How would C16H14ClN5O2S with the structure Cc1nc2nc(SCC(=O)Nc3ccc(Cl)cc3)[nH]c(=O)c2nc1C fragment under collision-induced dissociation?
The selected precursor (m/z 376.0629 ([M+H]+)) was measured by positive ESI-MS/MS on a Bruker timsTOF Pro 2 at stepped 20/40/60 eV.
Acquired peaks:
107.061 24
123.002 2
134.072 15
140.027 3
162.067 29
164.028 8
192.023 6 C8H6N3OS+
221.050 16 C9H9N4OS+
249.045 100 C10H9N4O2S+
Collision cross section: 190.9
